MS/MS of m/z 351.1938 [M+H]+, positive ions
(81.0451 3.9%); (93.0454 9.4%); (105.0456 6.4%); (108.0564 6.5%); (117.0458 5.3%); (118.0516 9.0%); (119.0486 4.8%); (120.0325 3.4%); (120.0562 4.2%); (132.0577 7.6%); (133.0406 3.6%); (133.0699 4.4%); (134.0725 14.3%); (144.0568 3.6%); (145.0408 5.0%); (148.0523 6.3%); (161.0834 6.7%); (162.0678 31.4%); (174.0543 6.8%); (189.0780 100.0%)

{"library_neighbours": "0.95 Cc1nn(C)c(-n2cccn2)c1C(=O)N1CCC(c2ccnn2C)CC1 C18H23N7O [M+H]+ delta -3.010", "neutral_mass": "350.1855", "formula": "C19H22N6O", "precursor_ion": "C19H23N6O+", "groups": "amide; aniline nitrogen; benzene ring; pyrrolidine; pyrazole", "smiles": "c1cccc(NC2CCN(C(=O)c3c(C)nn(C)c3-n3cccn3)C2)c1", "name": "1-{2',5'-dimethyl-2'H-[1,3'-bipyrazole]-4'-carbonyl}-N-phenylpyrrolidin-3-amine", "instrument": "Bruker timsTOF Pro 2", "collision_energy": "60 eV", "ccs": "177.8"}
